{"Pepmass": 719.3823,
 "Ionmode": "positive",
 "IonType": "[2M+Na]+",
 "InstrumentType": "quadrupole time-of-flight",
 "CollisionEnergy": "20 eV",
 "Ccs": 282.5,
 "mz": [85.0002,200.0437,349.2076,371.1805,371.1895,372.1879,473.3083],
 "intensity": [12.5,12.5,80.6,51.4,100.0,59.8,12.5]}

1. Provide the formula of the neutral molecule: C21H24N4O
